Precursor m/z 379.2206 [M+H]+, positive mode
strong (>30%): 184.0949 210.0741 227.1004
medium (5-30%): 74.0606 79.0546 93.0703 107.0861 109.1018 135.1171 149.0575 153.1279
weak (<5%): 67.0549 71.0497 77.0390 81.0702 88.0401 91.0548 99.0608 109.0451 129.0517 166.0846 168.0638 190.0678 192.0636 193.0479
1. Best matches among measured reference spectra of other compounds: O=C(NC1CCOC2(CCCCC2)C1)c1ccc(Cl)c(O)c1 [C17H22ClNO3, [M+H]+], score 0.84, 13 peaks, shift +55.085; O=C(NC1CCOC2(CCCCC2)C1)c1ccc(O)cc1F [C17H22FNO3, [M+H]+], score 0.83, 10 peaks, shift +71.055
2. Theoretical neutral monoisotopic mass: 378.2130
3. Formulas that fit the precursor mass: C18H29F3N2O3 (+0.8 ppm), C11H29F3N8OS (-1.0 ppm), C23H32ClFO (+2.0 ppm), C13H30ClF3N6O (+3.0 ppm), C16H26F4N6 (-5.8 ppm); 47 CHNOPSFCl formulas within 10 ppm
4. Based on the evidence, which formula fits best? C18H29F3N2O3
5. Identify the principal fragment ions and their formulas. 227.1004 C8H14F3N2O2+; 210.0741 C8H11F3NO2+; 184.0949 C7H13F3NO+
6. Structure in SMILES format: O=C(NC1CCOC2(CCCCC2)C1)N1CCCC(C(O)C(F)(F)F)C1
7. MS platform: Bruker timsTOF Pro 2
8. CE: 40 eV
9. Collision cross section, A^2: 185.8
